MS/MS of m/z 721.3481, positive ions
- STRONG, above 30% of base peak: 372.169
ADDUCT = [2M+Na]+
NEUTRAL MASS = 349.1790
FORMULA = C21H23N3O2
INSTRUMENT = Bruker timsTOF Pro 2
COLLISION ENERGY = 40 eV
CCS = 263.8
